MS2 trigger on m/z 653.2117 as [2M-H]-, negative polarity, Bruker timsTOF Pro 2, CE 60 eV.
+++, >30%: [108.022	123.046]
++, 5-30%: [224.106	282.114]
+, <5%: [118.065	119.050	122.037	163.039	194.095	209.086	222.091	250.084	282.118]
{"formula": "C18H17NO5", "fragments": "224.106 C15H14NO-, 123.046 C7H7O2-, 108.022 C6H4O2-", "smiles": "c1(OC)ccccc1OCC(=O)N1CC(C(=O)O)c2ccccc21", "name": "1-[2-(2-methoxyphenoxy)acetyl]-2,3-dihydro-1H-indole-3-carboxylic acid"}
